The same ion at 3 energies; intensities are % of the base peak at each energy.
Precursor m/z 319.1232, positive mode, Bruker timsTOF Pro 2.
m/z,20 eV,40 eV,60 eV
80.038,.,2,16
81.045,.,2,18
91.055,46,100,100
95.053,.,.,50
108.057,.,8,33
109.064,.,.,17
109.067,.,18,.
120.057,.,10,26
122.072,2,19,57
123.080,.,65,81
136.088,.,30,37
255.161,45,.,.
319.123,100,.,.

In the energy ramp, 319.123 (C15H19N4O2S+) starts as the base peak and 91.055 (C7H7+) ends as it.
1. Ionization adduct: [M+H]+
2. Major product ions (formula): 136.088 C7H10N3+, 122.072 C6H8N3+, 120.057 C6H6N3+, 91.055 C7H7+, 81.045 C4H5N2+, 80.038 C4H4N2+
3. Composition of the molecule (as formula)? C15H18N4O2S
4. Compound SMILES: O=S(=O)(Cc1ccccc1)N1CCN(c2cnccn2)CC1
